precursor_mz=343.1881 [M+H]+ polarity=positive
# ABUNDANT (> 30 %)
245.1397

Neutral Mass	342.1804
Formula	C17H22N6O2
Fragments	245.1397 C13H17N4O+
Groups	tertiary amine; aniline nitrogen; benzene ring; piperazine; imidazole
Smiles	CCc1noc(C(C)N2CCN(c3cccc4[nH]c(=O)[nH]c34)CC2)n1
Instrument	Orbitrap ID-X
Collision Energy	NCE 20
